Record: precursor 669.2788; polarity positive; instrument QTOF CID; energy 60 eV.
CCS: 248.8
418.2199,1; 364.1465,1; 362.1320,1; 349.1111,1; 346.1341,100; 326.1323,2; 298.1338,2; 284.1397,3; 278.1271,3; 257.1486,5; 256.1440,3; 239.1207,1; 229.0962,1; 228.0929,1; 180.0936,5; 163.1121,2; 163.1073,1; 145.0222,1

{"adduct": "[2M+Na]+", "formula": "C16H19F2N3O2", "precursor_ion": "C32H38F4N6NaO4+", "fragments": "256.1440 C15H18N3O+, 180.0936 C9H11FN3+", "name": "1-[1-(difluoromethyl)-1H-pyrazole-5-carbonyl]-2-(5-ethylfuran-2-yl)piperidine", "smiles": "CCc1ccc(C2CCCCN2C(=O)c2ccnn2C(F)F)o1"}
